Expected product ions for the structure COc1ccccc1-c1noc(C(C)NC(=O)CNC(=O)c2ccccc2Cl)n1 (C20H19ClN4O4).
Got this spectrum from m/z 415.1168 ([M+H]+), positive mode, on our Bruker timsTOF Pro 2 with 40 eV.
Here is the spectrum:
tall: 138.995 | medium: 149.072 168.021 196.016 | short: 110.999 120.045 122.060 134.060 220.108
CCS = 187.8
